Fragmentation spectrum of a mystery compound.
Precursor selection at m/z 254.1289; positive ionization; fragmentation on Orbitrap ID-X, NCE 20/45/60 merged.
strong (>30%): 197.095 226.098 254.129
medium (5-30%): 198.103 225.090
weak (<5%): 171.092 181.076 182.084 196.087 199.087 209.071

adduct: [M+H]+
neutral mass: 253.1215
precursor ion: C15H16N3O+
fragments: 226.098 C13H12N3O+; 225.090 C13H11N3O+; 198.103 C12H12N3+
formula: C15H15N3O
groups: aniline nitrogen, benzene ring, pyridine
smiles: CCOc1ccc2nc3cc(N)ccc3c(N)c2c1
name: Ethacridine
